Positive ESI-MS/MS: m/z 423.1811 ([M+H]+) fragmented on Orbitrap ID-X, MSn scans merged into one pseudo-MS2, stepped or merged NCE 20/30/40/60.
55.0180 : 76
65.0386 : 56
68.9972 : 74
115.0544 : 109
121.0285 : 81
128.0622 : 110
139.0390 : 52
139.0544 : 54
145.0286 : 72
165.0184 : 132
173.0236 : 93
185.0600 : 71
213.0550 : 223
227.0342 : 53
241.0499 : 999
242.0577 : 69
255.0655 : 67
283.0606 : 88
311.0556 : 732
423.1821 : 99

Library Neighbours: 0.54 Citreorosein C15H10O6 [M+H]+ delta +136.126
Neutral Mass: 422.1729
Formula: C25H26O6
Fragments: 311.0556 C17H11O6+; 283.0606 C16H11O5+; 255.0655 C15H11O4+; 242.0577 C14H10O4+; 241.0499 C14H9O4+; 213.0550 C13H9O3+; 65.0386 C5H5+
Class: Phenylpropanoids and polyketides > Flavonoids > Flavones
Smiles: C(C=C(C)C)c1c(O)cc(O)c2c(=O)c(CC=C(C)C)c(-c3ccc(O)cc3O)oc12
Name: Mulberrin
Reported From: Morus alba, Artocarpus heterophyllus, Morus mongolica, among others
